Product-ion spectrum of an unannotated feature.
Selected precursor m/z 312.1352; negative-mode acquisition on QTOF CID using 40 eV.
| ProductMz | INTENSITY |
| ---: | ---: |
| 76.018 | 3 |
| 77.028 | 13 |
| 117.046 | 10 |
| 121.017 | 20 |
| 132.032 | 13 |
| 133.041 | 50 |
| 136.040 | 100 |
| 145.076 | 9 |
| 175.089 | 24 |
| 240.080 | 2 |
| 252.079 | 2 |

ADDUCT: [M-H]-
FORMULA: C17H19N3O3
SMILES: CCCNc1ccccc1NC(=O)c1ccc(C(=O)OC)nc1
